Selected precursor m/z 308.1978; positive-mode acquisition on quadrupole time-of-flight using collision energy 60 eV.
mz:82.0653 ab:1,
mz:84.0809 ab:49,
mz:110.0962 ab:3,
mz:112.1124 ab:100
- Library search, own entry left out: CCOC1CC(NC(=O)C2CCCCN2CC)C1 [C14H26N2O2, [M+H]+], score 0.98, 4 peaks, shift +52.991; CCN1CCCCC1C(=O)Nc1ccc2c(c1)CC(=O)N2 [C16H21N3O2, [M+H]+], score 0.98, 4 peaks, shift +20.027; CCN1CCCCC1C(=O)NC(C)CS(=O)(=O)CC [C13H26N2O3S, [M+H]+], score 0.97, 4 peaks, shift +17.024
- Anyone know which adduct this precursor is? [M+H]+
- State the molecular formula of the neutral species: C16H25N3O3
- Which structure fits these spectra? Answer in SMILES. CCOC(=O)c1cc(NC(=O)C2CCCCN2CC)cn1C
